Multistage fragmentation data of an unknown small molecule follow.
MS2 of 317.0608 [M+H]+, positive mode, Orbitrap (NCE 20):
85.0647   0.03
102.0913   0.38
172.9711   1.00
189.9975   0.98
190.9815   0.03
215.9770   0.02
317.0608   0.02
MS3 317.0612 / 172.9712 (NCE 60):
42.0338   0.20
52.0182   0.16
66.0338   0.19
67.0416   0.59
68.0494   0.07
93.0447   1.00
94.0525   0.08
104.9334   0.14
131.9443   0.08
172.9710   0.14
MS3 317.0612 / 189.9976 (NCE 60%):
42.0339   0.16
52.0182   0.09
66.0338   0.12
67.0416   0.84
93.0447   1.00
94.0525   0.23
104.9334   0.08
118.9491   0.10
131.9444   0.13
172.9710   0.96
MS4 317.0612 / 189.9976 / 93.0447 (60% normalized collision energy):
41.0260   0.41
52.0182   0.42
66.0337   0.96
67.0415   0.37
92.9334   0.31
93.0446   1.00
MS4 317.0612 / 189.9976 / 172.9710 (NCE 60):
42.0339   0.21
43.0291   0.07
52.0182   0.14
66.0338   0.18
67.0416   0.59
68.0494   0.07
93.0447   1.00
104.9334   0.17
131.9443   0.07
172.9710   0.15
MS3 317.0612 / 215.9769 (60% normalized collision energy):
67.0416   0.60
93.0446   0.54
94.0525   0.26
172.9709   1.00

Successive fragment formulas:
C11H18BrN4O2+, minus C6H12N2O2 gives C5H6BrN2+
C11H18BrN4O2+, minus C6H9NO2 gives C5H9BrN3+, minus BrH4N gives C5H5N2+
C11H18BrN4O2+, minus C6H9NO2 gives C5H9BrN3+, minus H3N gives C5H6BrN2+
C11H18BrN4O2+, minus C5H11NO gives C6H7BrN3O+
Q: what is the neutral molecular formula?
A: C11H17BrN4O2
Q: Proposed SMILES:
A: Cn1cc(Br)c(CNC(=O)NC2CCCOC2)n1
